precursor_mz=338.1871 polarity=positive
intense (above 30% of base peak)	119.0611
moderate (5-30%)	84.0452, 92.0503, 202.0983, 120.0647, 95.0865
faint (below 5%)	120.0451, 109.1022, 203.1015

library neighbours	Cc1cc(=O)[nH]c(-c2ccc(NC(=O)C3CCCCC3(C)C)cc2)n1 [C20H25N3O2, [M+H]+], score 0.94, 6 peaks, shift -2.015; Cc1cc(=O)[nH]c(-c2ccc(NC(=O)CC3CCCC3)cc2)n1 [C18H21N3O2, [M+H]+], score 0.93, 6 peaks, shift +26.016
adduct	[M+H]+
candidate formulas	C12H25ClFN7O (+1.5 ppm), C20H23N3O2 (+2.4 ppm), C13H28N3O5P (+9.4 ppm); 30 CHNOPSFCl formulas within 10 ppm
formula	C20H23N3O2
fragments	202.0983 C11H12N3O+; 120.0451 C7H6NO+; 95.0865 C7H11+; 92.0503 C6H6N+; 84.0452 C4H6NO+
groups	amide, benzene ring, pyrimidine
smiles	Cc1cc(=O)[nH]c(-c2ccc(NC(=O)CC3CC4CCC3C4)cc2)n1
name	2-{bicyclo[2.2.1]heptan-2-yl}-N-[4-(4-methyl-6-oxo-1,6-dihydropyrimidin-2-yl)phenyl]acetamide
instrument	Bruker timsTOF Pro 2
collision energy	60 eV
ccs	195.1
